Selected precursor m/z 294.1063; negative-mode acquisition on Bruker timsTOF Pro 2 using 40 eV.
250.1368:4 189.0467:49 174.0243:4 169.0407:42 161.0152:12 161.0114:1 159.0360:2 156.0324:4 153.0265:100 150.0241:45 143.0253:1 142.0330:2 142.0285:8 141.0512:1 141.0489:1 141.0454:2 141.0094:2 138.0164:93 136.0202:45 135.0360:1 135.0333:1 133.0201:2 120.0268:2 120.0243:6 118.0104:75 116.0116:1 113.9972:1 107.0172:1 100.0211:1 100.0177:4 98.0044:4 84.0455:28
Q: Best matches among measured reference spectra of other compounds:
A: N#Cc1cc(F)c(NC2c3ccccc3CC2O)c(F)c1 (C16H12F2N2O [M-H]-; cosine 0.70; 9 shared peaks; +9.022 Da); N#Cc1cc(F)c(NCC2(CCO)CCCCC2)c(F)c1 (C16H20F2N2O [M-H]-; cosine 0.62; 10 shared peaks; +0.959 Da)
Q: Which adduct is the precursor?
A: [M-H]-
Q: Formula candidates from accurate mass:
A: C14H15F2N3O2 (+1.2 ppm), C17H14FN3O (+5.0 ppm), C16H22ClNS (-8.7 ppm); 27 CHNOPSFCl formulas within 10 ppm
Q: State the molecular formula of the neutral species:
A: C14H15F2N3O2
Q: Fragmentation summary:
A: 189.0467 C10H6FN2O-; 169.0407 C10H5N2O-; 153.0265 C7H3F2N2-; 138.0164 C7H2F2N-; 84.0455 C4H6NO-
Q: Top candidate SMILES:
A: C1CCN(CC(O)CNc2c(F)cc(C#N)cc2F)C1=O
Q: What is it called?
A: 3,5-difluoro-4-{[2-hydroxy-3-(2-oxopyrrolidin-1-yl)propyl]amino}benzonitrile
